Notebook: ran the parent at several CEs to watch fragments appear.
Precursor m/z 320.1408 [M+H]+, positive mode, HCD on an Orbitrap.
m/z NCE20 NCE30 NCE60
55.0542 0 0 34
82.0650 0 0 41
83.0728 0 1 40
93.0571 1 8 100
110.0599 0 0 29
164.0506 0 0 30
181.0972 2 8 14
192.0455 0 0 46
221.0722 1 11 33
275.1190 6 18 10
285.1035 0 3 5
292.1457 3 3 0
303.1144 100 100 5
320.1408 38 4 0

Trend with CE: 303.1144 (C16H16FN2O3+) dominant early, 93.0571 (C6H7N+) dominant late.
fragments: 303.1144 C16H16FN2O3+, 275.1190 C15H16FN2O2+, 221.0722 C11H10FN2O2+, 192.0455 C10H7FNO2+, 181.0972 C9H13N2O2+, 164.0506 C9H7FNO+, 110.0599 C6H8NO+, 93.0571 C6H7N+
formula: C16H18FN3O3
smiles: NC(=O)C1CCN(C2CC(=O)N(c3cccc(F)c3)C2=O)CC1
